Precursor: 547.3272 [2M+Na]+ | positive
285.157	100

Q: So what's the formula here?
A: C15H22N2O2
Q: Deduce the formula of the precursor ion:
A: C30H44N4NaO4+
Q: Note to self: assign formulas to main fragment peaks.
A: 285.157 C15H22N2NaO2+
Q: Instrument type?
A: Bruker timsTOF Pro 2
Q: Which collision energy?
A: 20/40/60 eV combined
Q: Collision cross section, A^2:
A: 236.2
